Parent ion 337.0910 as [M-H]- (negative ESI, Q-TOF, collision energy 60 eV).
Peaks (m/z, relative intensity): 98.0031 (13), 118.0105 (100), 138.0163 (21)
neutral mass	338.0979
formula	C18H12F2N4O
fragments	138.0163 C7H2F2N-; 98.0031 C7N-
smiles	Cc1ccccc1-n1nccc1NC(=O)c1c(F)cc(C#N)cc1F
